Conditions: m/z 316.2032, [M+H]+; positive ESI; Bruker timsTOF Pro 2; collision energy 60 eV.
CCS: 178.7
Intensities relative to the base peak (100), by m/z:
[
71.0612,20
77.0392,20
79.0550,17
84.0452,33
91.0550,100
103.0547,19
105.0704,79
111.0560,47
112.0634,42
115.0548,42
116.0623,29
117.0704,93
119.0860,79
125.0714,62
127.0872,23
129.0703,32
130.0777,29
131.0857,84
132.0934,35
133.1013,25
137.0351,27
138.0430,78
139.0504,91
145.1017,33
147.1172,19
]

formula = C18H25N3O2
smiles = COc1c(C(=O)NCCc2c(C)cc(C)cc2C)c(C)nn1C
